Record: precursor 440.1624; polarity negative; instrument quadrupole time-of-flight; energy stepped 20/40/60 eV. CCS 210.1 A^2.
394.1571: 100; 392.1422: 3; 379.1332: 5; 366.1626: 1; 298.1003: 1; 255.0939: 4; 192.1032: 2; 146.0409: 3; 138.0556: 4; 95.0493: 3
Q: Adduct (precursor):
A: [M+HCOO]-
Q: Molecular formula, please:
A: C22H22FN3O3
Q: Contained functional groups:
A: amide, benzene ring, pyridine, piperidine, furan, aryl fluoride
Q: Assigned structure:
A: Cc1cc(C(=O)NC2CCN(C(=O)c3cnc4ccc(F)cc4c3)CC2)c(C)o1
